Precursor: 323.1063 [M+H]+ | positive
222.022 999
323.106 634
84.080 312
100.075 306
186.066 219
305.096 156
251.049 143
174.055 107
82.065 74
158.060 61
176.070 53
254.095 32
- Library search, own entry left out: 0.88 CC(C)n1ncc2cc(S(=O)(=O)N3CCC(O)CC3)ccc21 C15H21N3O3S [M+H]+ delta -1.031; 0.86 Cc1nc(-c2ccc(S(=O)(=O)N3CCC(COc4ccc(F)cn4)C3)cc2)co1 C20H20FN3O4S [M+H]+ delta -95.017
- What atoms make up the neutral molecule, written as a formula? C15H18N2O4S
- RDB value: 8
- Any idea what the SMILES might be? c1cc(S(=O)(=O)N2CCC(CO)C2)ccc1-c1coc(C)n1
- Instrument: Orbitrap ID-X
- CE: 20% (normalized)
